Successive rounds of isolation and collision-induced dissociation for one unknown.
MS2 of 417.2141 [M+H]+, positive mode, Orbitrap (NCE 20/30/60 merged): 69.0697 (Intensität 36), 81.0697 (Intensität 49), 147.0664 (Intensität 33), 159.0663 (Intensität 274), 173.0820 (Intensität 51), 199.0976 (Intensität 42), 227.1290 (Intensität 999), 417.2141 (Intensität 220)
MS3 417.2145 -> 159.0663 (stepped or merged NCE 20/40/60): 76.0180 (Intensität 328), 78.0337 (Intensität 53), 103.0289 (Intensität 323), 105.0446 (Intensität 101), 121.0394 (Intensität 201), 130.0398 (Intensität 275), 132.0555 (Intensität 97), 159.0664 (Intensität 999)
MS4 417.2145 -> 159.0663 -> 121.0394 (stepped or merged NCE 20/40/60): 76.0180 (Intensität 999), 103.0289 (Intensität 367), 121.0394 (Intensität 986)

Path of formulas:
C22H25N8O+ -(C14H18N4O)-> C8H7N4+
Which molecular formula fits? C22H24N8O
Structure, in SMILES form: Cc1cc(C)n(-c2cc(OCC3CCN(c4ncnc5cnccc45)CC3)ncn2)n1
